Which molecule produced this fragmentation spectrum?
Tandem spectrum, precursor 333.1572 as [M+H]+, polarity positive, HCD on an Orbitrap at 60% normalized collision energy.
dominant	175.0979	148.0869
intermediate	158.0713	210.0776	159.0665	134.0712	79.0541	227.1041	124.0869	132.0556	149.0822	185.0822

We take [M+H]+, so the intact neutral weighs 333.1572 - 1.0073 = 332.1499 Da.
Exam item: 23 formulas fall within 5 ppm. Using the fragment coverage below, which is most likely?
C17H16N8 +0.4 ppm, 100%
C13H21FN4O5 +1.0 ppm, 43%
C14H17FN8O -3.0 ppm, 100%
C16H20N4O4 +4.4 ppm, 87%
Tied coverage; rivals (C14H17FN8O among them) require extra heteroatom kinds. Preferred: C17H16N8, +0.4 ppm, RDBE 14.
Major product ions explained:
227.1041 C11H11N6+, loss of C6H6N2
210.0776 C11H8N5+, loss of C6H9N3
185.0822 C10H9N4+, loss of C7H8N4
134.0712 C7H8N3+, loss of C10H9N5
132.0556 C7H6N3+, loss of C10H11N5
124.0869 C6H10N3+, loss of C11H7N5
The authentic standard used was 2-N-(1H-benzimidazol-5-yl)-4-N-(3-cyclopropyl-1H-pyrazol-5-yl)pyrimidine-2,4-diamine, C17H16N8, SMILES c1cc(Nc2cc(C3CC3)[nH]n2)nc(Nc2ccc3nc[nH]c3c2)n1.
Into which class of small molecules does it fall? Benzimidazoles
